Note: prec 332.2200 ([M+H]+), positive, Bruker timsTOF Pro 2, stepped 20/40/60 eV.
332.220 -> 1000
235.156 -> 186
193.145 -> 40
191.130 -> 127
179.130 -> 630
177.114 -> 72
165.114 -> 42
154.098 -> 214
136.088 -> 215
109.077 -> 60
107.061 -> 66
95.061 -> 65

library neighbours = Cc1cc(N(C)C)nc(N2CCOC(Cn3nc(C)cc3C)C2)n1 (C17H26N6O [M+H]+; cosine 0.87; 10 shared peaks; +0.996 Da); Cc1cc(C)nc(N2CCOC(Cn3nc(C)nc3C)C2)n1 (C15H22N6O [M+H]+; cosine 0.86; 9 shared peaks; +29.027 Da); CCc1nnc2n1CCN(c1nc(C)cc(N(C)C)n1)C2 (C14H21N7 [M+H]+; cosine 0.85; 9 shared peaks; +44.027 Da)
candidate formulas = C18H28F3NO (+1.3 ppm), C16H25N7O (+2.0 ppm), C20H29NO3 (-6.1 ppm), C17H30FNO4 (-9.6 ppm); 16 CHNOPSFCl formulas within 10 ppm
formula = C16H25N7O
precursor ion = C16H26N7O+
fragments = 235.156 C12H19N4O+; 191.130 C10H15N4+; 179.130 C9H15N4+; 154.098 C7H12N3O+; 136.088 C7H10N3+
groups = morpholine, pyrimidine
smiles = Cc1cc(N(C)C)nc(N2CCOC(Cn3nc(C)nc3C)C2)n1
